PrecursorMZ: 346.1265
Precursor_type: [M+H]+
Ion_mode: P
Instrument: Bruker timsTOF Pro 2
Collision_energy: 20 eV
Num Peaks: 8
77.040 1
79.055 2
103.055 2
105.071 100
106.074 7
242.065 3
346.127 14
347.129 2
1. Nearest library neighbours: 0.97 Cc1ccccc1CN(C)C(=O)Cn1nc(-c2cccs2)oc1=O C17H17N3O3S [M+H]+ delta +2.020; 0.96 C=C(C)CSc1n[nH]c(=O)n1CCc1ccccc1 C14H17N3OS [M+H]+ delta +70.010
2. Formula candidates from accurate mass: C16H18F3NO4 (+1.2 ppm), C11H22ClF2N5OS (-2.7 ppm), C13H18F2N5O2P (+7.5 ppm); 67 CHNOPSFCl formulas within 10 ppm
3. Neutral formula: C16H18F3NO4
4. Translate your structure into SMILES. O=C(O)C1CN(C(=O)COCCc2ccccc2)CC1C(F)(F)F
